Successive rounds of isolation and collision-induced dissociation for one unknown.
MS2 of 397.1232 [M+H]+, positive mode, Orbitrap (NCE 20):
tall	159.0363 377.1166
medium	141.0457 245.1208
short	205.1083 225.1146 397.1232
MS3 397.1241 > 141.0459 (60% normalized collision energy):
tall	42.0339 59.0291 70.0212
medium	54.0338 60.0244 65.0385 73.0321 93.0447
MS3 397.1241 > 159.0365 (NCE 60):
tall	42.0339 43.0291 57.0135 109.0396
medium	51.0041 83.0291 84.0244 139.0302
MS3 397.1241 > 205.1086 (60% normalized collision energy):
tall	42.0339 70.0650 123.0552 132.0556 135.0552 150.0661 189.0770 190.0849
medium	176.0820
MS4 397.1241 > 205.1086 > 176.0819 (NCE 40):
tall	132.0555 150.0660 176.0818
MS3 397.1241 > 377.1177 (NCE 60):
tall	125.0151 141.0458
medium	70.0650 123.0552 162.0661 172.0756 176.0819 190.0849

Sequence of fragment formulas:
C18H20ClF2N4O2+ -(C12H14ClFN2O)-> C6H6FN2O+
C18H20ClF2N4O2+ -(C12H15ClN2O)-> C6H5F2N2O+
C18H20ClF2N4O2+ -(C8H7ClF2O)-> C10H13N4O+ -(CH3N)-> C9H10N3O+
C18H20ClF2N4O2+ -(FH)-> C18H19ClFN4O2+
formula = C18H19ClF2N4O2
smiles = C1CN(C(=O)Cc2ccc(Cl)cc2)CCN1C(=O)c1cn(C)nc1C(F)F
